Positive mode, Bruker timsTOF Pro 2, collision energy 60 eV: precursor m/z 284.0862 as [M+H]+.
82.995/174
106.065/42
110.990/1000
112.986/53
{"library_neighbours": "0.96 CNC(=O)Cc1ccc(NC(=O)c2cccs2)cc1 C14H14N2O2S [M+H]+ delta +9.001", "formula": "C15H13N3OS", "fragments": "110.990 C5H3OS+, 82.995 C4H3S+", "smiles": "Cc1cc(NC(=O)c2cccs2)n(-c2ccccc2)n1"}
